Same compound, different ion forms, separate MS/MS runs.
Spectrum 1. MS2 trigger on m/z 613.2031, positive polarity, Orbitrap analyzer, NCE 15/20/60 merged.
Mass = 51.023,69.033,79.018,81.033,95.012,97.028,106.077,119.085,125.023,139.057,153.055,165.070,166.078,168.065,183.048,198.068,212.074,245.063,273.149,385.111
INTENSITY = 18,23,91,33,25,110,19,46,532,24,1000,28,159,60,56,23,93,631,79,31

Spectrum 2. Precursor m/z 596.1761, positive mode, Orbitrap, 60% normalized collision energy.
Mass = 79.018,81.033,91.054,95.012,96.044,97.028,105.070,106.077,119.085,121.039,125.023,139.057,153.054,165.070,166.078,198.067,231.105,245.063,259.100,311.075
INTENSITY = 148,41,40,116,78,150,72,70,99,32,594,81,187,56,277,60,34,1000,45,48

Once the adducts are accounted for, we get 595.1693 from 613.2031 as [M+NH4]+, 595.1688 from 596.1761 as [M+H]+.
Formula: C31H33NO7S2
Fragments: from the [M+NH4]+ precursor, 245.063 C14H13O2S+, 166.078 C13H10+, 153.055 C8H9O3+, 125.023 C6H5O3+, 97.028 C5H5O2+
Class: Biphenyls and derivatives
Smiles: CCOC(=O)c1ccc(CN(Cc2ccc(-c3cccc(S(C)(=O)=O)c3)cc2)S(=O)(=O)c2c(C)cc(C)cc2C)o1
